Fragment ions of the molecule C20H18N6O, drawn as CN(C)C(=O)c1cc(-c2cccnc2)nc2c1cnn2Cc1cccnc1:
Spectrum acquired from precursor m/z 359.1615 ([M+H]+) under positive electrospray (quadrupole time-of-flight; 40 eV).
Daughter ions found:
359.1632:100[C20H19N6O+] 92.0508:78[C6H6N+] 286.1096:72[C17H12N5+] 210.0666:43 314.1039:42[C18H12N5O+] 280.1199:26[C15H14N5O+] 182.0724:19 237.0773:19[C13H9N4O+] 259.0952:9 288.1231:7[C17H14N5+] 80.0506:5[C5H6N+] 196.0743:5 258.1022:4 260.1104:4 287.0936:4 285.0995:3 235.0621:3[C13H7N4O+] 209.0826:3[C12H9N4+] 271.0983:2[C17H11N4+]
Collision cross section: 191.5
